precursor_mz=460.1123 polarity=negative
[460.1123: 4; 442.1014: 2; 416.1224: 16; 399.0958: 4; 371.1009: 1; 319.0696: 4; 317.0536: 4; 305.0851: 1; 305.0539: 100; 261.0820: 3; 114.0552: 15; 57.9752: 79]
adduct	[M-H]-
formula	C25H20FN3O3S
fragments	416.1224 C24H19FN3OS-; 305.0539 C18H10FN2S-; 57.9752 CNS-
neutral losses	CO2 (carbon dioxide) to 416.1224
smiles	N#Cc1c(-c2ccc(F)cc2)cc(-c2ccccc2)nc1SCC(=O)N1CCCC1C(=O)O
instrument	Orbitrap ID-X, MSn scans merged into one pseudo-MS2
collision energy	NCE 15/20/40/60 merged
